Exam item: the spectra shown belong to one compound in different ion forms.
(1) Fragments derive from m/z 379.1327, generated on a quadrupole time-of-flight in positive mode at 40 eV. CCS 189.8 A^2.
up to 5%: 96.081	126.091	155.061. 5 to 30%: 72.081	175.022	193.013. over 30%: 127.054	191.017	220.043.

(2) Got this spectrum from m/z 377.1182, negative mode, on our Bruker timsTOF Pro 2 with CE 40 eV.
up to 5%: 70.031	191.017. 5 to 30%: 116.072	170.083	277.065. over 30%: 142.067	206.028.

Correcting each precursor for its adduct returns 378.1254 from 379.1327 as [M+H]+, 378.1255 from 377.1182 as [M-H]-.
Q: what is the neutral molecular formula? C18H22N2O5S. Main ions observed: from the [M+H]+ precursor, 220.043 C11H10NO2S+; 191.017 C10H7O2S+; 175.022 C10H7OS+; 127.054 C10H7+; 72.081 C4H10N+. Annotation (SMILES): CC(C)(CNC(=O)CCNS(=O)(=O)c1ccc2ccccc2c1)C(=O)O.
